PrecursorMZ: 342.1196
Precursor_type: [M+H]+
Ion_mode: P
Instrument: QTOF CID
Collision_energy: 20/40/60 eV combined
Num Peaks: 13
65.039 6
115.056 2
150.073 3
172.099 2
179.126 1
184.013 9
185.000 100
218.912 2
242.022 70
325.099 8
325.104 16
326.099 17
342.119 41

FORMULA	C15H20ClN3O4
NAME	2-[4-(3-aminopiperidine-1-carbonyl)-2-chloro-6-methoxyphenoxy]acetamide
SMILES	COc1cc(C(=O)N2CCCC(N)C2)cc(Cl)c1OCC(N)=O
